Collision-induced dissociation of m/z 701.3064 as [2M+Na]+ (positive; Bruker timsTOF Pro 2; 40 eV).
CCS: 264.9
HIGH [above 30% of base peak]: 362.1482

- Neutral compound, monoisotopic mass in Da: 339.1583
- Provide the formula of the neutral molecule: C19H21N3O3
- Top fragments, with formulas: 362.1482 C19H21N3NaO3+
